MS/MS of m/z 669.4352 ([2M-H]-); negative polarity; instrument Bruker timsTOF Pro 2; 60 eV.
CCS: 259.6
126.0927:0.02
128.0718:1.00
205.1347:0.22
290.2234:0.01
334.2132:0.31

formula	C18H29N3O3
fragments	334.2132 C18H28N3O3-; 205.1347 C12H17N2O-; 128.0718 C6H10NO2-
smiles	Cc1nn(CC(C)C)c(C)c1CCC(=O)N1CCCCC1C(=O)O
name	1-{3-[3,5-dimethyl-1-(2-methylpropyl)-1H-pyrazol-4-yl]propanoyl}piperidine-2-carboxylic acid
